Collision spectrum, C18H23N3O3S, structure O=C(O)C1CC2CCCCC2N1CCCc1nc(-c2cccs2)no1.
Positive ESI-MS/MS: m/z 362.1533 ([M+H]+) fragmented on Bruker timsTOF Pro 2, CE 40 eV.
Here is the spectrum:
large (> 30 %): [86.061 [C4H8NO+], 112.076 [C6H10NO+], 114.055 [C5H8NO2+], 150.997 [C6H3N2OS+], 165.049 [C8H9N2S+], 193.044 [C9H9N2OS+]]
medium (5–30 %): [79.054 [C6H7+], 98.061 [C5H8NO+], 107.086 [C8H11+], 123.002 [C5H3N2S+], 192.139 [C12H18NO+], 316.149 [C17H22N3OS+]]
CCS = 179.6
